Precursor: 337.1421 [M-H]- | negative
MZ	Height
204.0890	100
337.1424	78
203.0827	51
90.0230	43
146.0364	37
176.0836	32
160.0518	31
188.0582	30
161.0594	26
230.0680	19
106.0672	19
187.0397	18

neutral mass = 338.1491
formula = C17H18N6O2
smiles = Cc1ccc(NC(=O)CN(C)C(=O)c2cnc3c(c2)nnn3C)cc1
instrument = Bruker timsTOF Pro 2
collision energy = 20/40/60 eV combined
ccs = 188.1
